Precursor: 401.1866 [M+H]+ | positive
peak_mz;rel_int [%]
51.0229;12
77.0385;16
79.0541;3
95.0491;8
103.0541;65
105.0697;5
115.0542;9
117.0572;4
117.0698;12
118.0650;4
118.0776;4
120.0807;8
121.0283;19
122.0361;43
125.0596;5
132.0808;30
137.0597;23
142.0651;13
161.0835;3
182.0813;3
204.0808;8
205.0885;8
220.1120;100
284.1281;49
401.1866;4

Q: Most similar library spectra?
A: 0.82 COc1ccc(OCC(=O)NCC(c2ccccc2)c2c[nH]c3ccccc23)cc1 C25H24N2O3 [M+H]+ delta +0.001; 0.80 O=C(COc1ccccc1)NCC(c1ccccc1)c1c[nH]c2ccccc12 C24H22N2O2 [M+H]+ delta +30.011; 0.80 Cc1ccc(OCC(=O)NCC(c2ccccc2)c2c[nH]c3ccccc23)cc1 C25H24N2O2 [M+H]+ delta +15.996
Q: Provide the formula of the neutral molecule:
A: C25H24N2O3
Q: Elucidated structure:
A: c1ccc(C(CNC(=O)COc2ccccc2OC)c2c[nH]c3ccccc23)cc1
Q: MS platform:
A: Orbitrap ID-X, MSn scans merged into one pseudo-MS2
Q: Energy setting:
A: stepped or merged NCE 15/20/40/60
